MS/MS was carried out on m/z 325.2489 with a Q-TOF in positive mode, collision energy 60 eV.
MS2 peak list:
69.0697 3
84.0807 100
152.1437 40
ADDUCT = [M+H]+
PRECURSOR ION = C18H33N2O3+
FRAGMENTS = 152.1437 C10H18N+, 84.0807 C5H10N+
FORMULA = C18H32N2O3
SMILES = O=C(NCCC1(O)CCOCC1)C1CCCCN1C1CCCC1
